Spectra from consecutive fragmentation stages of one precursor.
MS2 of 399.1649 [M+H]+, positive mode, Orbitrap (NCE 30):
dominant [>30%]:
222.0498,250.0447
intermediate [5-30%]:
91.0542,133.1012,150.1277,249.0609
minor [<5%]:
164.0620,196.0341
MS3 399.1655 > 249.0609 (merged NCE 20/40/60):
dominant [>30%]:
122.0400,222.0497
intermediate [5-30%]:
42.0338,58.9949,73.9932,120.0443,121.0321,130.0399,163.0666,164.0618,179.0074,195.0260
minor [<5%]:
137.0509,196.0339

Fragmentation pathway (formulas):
C21H24FN4OS+ -(C10H14O)-> C11H10FN4S+
FORMULA	C21H23FN4OS
SMILES	C(=O)(NC(C)CCc1ccccc1)C(C)Sc1n[nH]c(-c2ccccc2F)n1
